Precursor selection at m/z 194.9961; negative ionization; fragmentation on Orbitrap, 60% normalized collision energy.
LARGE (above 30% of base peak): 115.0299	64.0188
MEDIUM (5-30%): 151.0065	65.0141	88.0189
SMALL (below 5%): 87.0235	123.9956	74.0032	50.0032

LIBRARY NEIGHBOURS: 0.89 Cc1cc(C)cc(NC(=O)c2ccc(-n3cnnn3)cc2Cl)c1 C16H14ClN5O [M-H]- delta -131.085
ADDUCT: [M-H]-
CANDIDATE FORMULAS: C6HFN4O3 (+0.6 ppm), C4H3F3N4S (+1.7 ppm), C7H5N2O3P (-2.1 ppm), C8H5ClN2O2 (-3.0 ppm); 6 CHNOPSFCl formulas within 5 ppm
FORMULA: C8H5ClN2O2
RDBE: 7
GROUPS: carboxylic acid, benzene ring, pyrazole, aryl chloride
NAME: 5-chloro-1H-indazole-3-carboxylic Acid
SMILES: O=C(O)c1n[nH]c2ccc(Cl)cc12
